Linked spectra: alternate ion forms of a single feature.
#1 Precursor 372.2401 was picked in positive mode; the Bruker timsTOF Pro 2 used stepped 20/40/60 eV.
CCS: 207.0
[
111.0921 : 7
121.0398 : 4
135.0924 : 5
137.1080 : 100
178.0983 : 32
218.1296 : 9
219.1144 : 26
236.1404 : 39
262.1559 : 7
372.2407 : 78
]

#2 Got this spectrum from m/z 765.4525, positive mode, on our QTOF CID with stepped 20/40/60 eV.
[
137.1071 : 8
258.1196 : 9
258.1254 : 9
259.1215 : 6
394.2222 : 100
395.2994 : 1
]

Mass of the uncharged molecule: 371.2328 from 372.2401 as [M+H]+; 371.2316 from 765.4525 as [2M+Na]+.
{"formula": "C20H29N5O2", "fragments": "from the [2M+Na]+ precursor, 394.2222 C20H29N5NaO2+; 137.1071 C8H13N2+", "name": "6-(2,6-dimethylmorpholin-4-yl)-N-[1-(1,3,5-trimethyl-1H-pyrazol-4-yl)ethyl]pyridine-3-carboxamide", "smiles": "Cc1nn(C)c(C)c1C(C)NC(=O)c1ccc(N2CC(C)OC(C)C2)nc1"}
